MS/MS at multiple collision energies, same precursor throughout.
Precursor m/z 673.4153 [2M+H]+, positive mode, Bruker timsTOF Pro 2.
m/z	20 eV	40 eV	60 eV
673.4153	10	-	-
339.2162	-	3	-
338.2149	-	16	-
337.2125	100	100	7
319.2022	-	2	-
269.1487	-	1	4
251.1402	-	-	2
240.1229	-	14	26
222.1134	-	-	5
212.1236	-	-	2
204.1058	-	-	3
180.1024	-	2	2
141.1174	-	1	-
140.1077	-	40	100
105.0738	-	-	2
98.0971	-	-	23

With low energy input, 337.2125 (C18H29N2O4+) is the prominent product ion; with high energy input, 140.1077 (C8H14NO+) is.
- Which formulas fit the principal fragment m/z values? 337.2125 C18H29N2O4+, 240.1229 C12H18NO4+, 140.1077 C8H14NO+, 98.0971 C6H12N+
- What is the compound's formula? C18H28N2O4
- Output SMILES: O=C(O)CCC1CCCCN1C(=O)C1CC(=O)N(C2CCCC2)C1
